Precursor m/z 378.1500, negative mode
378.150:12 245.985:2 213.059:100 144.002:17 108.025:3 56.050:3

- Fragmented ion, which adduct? [M-H]-
- Mass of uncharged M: 379.1575
- Possible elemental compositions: C18H23ClFN5O (-0.6 ppm), C18H25N3O4S (+1.8 ppm), C13H23ClF5N5 (+2.8 ppm), C16H22FN7OS (-4.7 ppm); 44 CHNOPSFCl formulas within 5 ppm
- What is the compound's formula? C18H23ClFN5O
- Identify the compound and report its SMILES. CC(C)Cn1cc(NC(=O)N2CCN(c3ccc(F)cc3Cl)CC2)cn1
- Instrument: Orbitrap ID-X, MSn scans merged into one pseudo-MS2
- Energy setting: merged NCE 20/30/40/60
